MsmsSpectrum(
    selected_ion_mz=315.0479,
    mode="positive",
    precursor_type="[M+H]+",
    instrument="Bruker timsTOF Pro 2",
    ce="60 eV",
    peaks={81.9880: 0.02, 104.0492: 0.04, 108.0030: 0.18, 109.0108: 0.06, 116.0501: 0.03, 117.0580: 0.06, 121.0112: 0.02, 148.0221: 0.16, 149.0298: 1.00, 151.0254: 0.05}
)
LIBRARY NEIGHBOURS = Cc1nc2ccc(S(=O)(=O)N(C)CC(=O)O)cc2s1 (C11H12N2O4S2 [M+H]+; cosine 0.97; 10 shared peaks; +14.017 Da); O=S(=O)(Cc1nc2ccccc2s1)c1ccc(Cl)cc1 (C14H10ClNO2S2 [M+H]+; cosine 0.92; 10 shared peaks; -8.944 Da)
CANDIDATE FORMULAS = C12H14N2O4S2 (+3.6 ppm), C8H12ClFN4O6 (-7.4 ppm), C7H12F2N6O2S2 (-8.0 ppm); 87 CHNOPSFCl formulas within 10 ppm
FORMULA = C12H14N2O4S2
FRAGMENTS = 149.0298 C8H7NS+, 148.0221 C8H6NS+
SMILES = Cc1nc2ccc(S(=O)(=O)N(C)C(C)C(=O)O)cc2s1
